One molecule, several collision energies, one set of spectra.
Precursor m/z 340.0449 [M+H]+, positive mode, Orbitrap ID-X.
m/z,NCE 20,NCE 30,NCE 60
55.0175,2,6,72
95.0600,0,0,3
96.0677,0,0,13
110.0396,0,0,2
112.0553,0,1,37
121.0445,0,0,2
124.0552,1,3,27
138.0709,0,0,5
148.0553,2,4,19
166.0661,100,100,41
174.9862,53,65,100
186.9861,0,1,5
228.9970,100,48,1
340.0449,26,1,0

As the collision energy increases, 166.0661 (C9H9FNO+) gives way to 174.9862 (C5H8BrN2+) as the dominant ion.
Question: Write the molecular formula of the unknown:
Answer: C14H15BrFN3O
Question: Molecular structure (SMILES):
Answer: Cc1nn(CCC(=O)Nc2ccc(F)cc2)c(C)c1Br
